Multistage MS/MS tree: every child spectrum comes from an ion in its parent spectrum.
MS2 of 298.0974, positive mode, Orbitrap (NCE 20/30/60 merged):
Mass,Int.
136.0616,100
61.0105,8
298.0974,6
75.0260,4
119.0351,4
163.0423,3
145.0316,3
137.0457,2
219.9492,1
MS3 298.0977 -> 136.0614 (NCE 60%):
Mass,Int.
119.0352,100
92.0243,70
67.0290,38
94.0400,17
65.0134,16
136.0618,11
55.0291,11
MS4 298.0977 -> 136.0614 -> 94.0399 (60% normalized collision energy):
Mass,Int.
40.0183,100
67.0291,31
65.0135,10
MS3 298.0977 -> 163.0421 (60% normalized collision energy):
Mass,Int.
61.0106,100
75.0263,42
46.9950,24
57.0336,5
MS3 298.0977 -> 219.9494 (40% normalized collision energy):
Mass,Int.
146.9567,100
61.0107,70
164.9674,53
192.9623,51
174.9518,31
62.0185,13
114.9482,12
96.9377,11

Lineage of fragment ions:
C11H16N5O3S+ -(C6H10O3S)-> C5H6N5+ -(CH2N2)-> C4H4N3+
C11H16N5O3S+ -(C5H5N5)-> C6H11O3S+
1. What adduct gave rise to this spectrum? [M+H]+
2. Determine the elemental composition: C11H15N5O3S
3. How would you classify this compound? Nucleosides, nucleotides, and analogues > 5-deoxyribonucleosides > 5-deoxy-5-thionucleosides
4. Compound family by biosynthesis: Carbohydrates > Nucleosides
5. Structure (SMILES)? CSCC1OC(n2cnc3c(N)ncnc32)C(O)C1O
6. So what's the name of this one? 2-(6-aminopurin-9-yl)-5-(methylsulfanylmethyl)oxolane-3,4-diol
7. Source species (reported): Homo sapiens, Ephedra distachya and 1 more
